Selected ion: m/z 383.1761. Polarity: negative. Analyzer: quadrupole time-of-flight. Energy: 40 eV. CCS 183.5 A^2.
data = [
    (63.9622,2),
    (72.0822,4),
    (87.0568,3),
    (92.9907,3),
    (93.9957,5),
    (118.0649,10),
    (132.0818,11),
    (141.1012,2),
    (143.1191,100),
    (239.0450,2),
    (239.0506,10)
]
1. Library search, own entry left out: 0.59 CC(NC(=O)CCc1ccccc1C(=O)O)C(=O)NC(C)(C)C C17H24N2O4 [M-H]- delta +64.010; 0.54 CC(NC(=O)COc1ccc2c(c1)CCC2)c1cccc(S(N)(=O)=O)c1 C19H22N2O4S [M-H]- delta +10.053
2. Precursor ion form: [M-H]-
3. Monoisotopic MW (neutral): 384.1831
4. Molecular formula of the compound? C17H28N4O4S
5. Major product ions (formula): 239.0506 C10H11N2O3S-; 143.1191 C7H15N2O-; 132.0818 C9H10N-
6. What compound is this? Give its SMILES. S(=O)(=O)(Cc1ccc(CNC(=O)N(C)CC(=O)NC(C)(C)C)cc1)NC
